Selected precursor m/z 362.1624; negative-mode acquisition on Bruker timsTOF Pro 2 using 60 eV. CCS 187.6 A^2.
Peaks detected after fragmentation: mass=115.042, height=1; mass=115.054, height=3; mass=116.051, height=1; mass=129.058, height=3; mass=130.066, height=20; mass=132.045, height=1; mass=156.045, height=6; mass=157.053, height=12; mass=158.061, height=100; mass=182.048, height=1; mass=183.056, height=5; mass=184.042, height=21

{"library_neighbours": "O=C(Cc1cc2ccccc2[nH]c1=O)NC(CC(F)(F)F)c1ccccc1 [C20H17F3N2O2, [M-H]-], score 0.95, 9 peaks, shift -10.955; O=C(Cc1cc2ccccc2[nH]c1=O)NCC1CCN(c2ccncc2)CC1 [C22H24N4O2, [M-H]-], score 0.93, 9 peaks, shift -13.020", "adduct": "[M-H]-", "formula": "C20H21N5O2", "fragments": "158.061 C10H8NO-; 157.053 C8H5N4-; 130.066 C9H8N-", "groups": "amide, benzene ring, pyridine, piperidine", "smiles": "O=C(Cc1cc2ccccc2[nH]c1=O)NC1CCCN(c2cccnn2)C1", "name": "2-(2-oxo-1,2-dihydroquinolin-3-yl)-N-[1-(pyridazin-3-yl)piperidin-3-yl]acetamide"}
